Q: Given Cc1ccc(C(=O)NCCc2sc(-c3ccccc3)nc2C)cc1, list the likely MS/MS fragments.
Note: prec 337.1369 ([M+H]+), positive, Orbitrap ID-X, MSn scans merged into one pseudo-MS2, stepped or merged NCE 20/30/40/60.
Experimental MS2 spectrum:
1) (65.0384,772)
2) (91.0541,999)
3) (99.0261,113)
4) (109.0646,172)
5) (119.0490,772)
6) (119.0600,280)
7) (202.0684,649)
8) (337.1367,591)
